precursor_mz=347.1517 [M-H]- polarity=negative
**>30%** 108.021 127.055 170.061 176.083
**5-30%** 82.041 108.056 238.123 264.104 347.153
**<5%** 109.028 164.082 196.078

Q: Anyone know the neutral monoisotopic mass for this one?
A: 348.1586
Q: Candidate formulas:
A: C20H20N4O2 (+1.0 ppm), C14H27F3O4S (+2.2 ppm), C20H25FO2S (+8.8 ppm); 62 CHNOPSFCl formulas within 10 ppm
Q: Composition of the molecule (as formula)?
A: C20H20N4O2
Q: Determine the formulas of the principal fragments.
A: 238.123 C16H16NO-; 176.083 C9H10N3O-; 170.061 C11H8NO-; 127.055 C10H7-; 108.021 C4H2N3O-
Q: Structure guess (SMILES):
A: c1ccc2cccc(C(=O)N3CCC(C(=O)Nc4cn[nH]c4)CC3)c2c1
Q: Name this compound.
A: 1-(naphthalene-1-carbonyl)-N-(1H-pyrazol-4-yl)piperidine-4-carboxamide
Q: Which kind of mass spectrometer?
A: Bruker timsTOF Pro 2
Q: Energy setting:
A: 40 eV
Q: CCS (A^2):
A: 192.4
